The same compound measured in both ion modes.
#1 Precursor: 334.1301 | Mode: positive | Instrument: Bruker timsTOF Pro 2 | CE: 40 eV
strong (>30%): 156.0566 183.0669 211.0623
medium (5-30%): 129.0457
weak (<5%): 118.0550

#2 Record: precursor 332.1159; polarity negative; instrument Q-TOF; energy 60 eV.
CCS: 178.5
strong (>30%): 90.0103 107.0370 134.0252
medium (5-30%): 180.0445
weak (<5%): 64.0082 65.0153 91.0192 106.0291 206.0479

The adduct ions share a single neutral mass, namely 333.1228 from 334.1301 as [M+H]+; 333.1232 from 332.1159 as [M-H]-.
Deduce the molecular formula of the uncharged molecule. C18H15N5O2
Fragment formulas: from the [M-H]- precursor, 180.0445 C12H6NO-; 134.0252 C7H4NO2-; 107.0370 C4H3N4-; 106.0291 C6H4NO-; 90.0103 C4N3-
Can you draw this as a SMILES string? COc1ccccc1NC(=O)c1cccc(-n2ncc(C#N)c2N)c1
Can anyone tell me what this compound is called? 3-(5-amino-4-cyano-1H-pyrazol-1-yl)-N-(2-methoxyphenyl)benzamide
